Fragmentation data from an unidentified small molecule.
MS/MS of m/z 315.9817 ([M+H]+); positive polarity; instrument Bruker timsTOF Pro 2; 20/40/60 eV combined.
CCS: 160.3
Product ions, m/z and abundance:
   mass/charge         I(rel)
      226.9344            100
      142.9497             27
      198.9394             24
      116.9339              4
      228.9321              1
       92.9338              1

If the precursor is [M+H]+, then M = 315.9817 - 1.0073 = 314.9744 Da.
The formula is C11H10BrNO5 (+0.6 ppm, RDBE 7).
Taking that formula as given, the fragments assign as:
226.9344 C8H4BrO3+, loss of C3H7NO2
198.9394 C7H4BrO2+, loss of C4H7NO3
142.9497 C5H4Br+, loss of C6H7NO5
Assign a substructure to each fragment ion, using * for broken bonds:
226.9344 *C(=O)c1cc(Br)c2c(c1)OCO2
198.9394 *c1cc(Br)c2c(c1)OCO2
ID: CC(NC(=O)c1cc(Br)c2c(c1)OCO2)C(=O)O  FORMULA: C11H10BrNO5
